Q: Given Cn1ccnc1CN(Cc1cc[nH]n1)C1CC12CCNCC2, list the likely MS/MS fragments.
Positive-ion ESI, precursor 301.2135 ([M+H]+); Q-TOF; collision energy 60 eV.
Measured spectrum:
peak 95.061 I=100 | peak 81.046 I=31 | peak 108.082 I=24 | peak 91.055 I=11 | peak 80.051 I=10 | peak 94.066 I=9 | peak 106.066 I=8 | peak 79.056 I=7
Ion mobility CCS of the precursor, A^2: 170.8
